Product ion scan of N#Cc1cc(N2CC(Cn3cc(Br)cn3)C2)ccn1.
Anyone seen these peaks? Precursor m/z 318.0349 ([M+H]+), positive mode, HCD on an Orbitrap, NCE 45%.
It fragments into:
93.0571:25[C6H7N+] 105.0445:39[C6H5N2+] 119.0601:92[C7H7N2+] 120.0680:57[C7H8N2+] 132.0554:999[C7H6N3+] 144.0554:21[C8H6N3+] 145.0758:77[C9H9N2+] 155.0600:65[C10H7N2+] 157.0632:184[C9H7N3+] 158.9550:182[C4H4BrN2+] 160.0867:37[C9H10N3+] 171.0790:34[C10H9N3+] 172.0867:352[C10H10N3+] 184.9707:98[C6H6BrN2+] 198.9863:354[C7H8BrN2+] 318.0345:98[C13H13BrN5+]
